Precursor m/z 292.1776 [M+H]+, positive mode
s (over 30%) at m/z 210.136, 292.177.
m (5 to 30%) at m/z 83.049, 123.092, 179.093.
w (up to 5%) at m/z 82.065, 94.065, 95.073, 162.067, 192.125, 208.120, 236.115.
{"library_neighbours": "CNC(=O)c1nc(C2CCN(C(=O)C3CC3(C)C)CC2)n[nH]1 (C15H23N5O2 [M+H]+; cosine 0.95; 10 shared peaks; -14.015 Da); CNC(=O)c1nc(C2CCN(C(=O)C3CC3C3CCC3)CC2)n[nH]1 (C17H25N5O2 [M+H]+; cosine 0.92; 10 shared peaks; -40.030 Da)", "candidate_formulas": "C14H21N5O2 (+2.7 ppm), C13H26ClN3O2 (-3.5 ppm), C9H21F4N5O (+7.2 ppm), C11H25N5O2S (-8.8 ppm); 10 CHNOPSFCl formulas within 10 ppm", "formula": "C14H21N5O2", "smiles": "CNC(=O)c1nc(C2CCN(C(=O)C3CC3C)CC2)n[nH]1", "instrument": "Bruker timsTOF Pro 2", "collision_energy": "20/40/60 eV combined", "ccs": "163.8"}
